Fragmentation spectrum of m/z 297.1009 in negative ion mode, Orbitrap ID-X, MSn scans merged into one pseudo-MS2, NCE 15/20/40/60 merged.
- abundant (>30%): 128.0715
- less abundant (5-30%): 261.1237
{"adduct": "[M+Cl]-", "candidate_formulas": "C12H20F2N2S (-0.1 ppm), C14H18N2O3 (-0.9 ppm), C9H18F4N2O2 (+4.0 ppm); 7 CHNOPSFCl formulas within 5 ppm", "formula": "C14H18N2O3", "precursor_ion": "C14H18ClN2O3-", "fragments": "261.1237 C14H17N2O3-, 128.0715 C6H10NO2-", "smiles": "c1ccc(NC(=O)N2CCCC(C(=O)O)C2)cc1C"}
